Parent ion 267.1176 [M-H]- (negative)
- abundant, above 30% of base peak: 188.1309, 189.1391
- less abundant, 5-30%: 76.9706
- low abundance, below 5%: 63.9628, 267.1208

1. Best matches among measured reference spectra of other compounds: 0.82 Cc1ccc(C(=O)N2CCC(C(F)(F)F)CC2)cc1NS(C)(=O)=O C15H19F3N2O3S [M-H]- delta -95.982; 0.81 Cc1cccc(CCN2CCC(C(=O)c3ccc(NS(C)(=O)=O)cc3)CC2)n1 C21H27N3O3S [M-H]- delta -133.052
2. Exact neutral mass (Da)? 268.1245
3. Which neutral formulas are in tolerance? C13H17F5 (-0.6 ppm), C13H20N2O2S (+1.2 ppm), C12H22ClFO3 (+2.7 ppm), C8H15F3N6O (-4.0 ppm), C9H20N2O7 (-8.1 ppm); 19 CHNOPSFCl formulas within 10 ppm
4. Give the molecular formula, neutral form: C13H20N2O2S
5. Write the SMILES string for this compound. CS(=O)(=O)Nc1cccc(N2CCCCCC2)c1
6. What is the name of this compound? N-[3-(azepan-1-yl)phenyl]methanesulfonamide
7. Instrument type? Bruker timsTOF Pro 2
8. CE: 40 eV
9. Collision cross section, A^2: 166.9
